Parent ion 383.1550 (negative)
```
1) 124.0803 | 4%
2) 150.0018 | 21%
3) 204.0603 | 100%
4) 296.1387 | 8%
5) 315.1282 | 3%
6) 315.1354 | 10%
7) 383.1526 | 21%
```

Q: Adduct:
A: [M-H]-
Q: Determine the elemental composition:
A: C20H24N4O2S
Q: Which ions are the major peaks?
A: 315.1282 C16H19N4OS-, 204.0603 C10H10N3S-, 150.0018 C7H4NOS-
Q: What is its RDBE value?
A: 11
Q: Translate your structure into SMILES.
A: Cn1ccnc1Sc1ccc(NC(=O)C2CCN(C(=O)C3CC3)CC2)cc1
Q: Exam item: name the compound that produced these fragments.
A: 1-cyclopropanecarbonyl-N-{4-[(1-methyl-1H-imidazol-2-yl)sulfanyl]phenyl}piperidine-4-carboxamide
Q: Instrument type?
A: Bruker timsTOF Pro 2
Q: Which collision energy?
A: 40 eV
Q: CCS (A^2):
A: 217.2
